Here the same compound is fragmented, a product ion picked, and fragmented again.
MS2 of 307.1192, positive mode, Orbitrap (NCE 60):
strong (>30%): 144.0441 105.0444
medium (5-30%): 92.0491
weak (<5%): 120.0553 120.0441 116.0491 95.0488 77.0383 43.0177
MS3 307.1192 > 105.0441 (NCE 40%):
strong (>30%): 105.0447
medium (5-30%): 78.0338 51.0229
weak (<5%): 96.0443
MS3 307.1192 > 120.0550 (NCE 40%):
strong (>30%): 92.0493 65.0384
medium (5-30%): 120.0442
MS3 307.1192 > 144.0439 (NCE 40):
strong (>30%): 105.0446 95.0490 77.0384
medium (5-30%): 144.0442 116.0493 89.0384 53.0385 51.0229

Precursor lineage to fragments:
C17H15N4O2+ -(C11H10N2O2)-> C6H5N2+
C17H15N4O2+ -(C11H9NO2)-> C6H6N3+
C17H15N4O2+ -(C8H9N3O)-> C9H6NO+
Ion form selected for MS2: [M+H]+. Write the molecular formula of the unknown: C17H14N4O2. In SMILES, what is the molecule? c1cnccc1C=NNC(=O)c1c(-c2ccccc2)noc1C.
